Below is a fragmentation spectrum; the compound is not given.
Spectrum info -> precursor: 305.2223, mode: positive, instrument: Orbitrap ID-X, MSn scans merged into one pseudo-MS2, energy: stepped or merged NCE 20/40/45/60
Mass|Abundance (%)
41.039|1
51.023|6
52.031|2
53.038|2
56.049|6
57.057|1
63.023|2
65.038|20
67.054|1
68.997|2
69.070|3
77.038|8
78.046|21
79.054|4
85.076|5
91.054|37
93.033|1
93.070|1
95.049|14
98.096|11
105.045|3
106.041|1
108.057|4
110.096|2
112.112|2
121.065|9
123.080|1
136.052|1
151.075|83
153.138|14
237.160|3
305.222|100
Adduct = [M+H]+
Neutral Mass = 304.2151
Fragments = 153.138 C9H17N2+, 151.075 C9H11O2+, 121.065 C8H9O+, 98.096 C6H12N+, 95.049 C6H7O+, 91.054 C7H7+, 78.046 C6H6+, 65.038 C5H5+
Formula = C18H28N2O2
Rdbe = 6
Groups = methoxy; tertiary amine; benzene ring; piperazine
Name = 1-cyclopentyl-4-[(3,5-dimethoxyphenyl)methyl]piperazine
Smiles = COc1cc(CN2CCN(C3CCCC3)CC2)cc(OC)c1
